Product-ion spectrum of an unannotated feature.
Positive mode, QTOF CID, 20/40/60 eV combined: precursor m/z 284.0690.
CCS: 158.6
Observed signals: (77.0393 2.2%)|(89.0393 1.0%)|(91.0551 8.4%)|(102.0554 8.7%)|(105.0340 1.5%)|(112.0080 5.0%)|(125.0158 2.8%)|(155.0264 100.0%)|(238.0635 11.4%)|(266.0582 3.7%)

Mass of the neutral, [M+H]+ basis: 284.0690 - 1.0073 = 283.0617 Da
Of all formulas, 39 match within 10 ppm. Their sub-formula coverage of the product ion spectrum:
C8H11F2N3O6 +0.5 ppm, 98%
C13H14ClNO4 +2.1 ppm, 100%
C12H14NO5P +2.7 ppm, 100%
C10H16F2NO2PS +3.5 ppm, 100%
C9H12F3N3O2S +5.3 ppm, 100%
C12H14NO5P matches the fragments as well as C13H14ClNO4; still, the formula is C13H14ClNO4 (+2.1 ppm, RDBE 7).
Key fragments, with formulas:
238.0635 C12H13ClNO2+, loss of formic acid (or H2O + CO) (CH2O2)
155.0264 C8H8ClO+, loss of C5H7NO3
112.0080 C6H5Cl+, loss of C7H10NO4
102.0554 C4H8NO2+, loss of C9H7ClO2
91.0551 C7H7+, loss of C6H8ClNO4; benzyl/tropylium
Taken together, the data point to COc1ccc(CC(=O)NC2(C(=O)O)CC2)c(Cl)c1 (C13H14ClNO4).
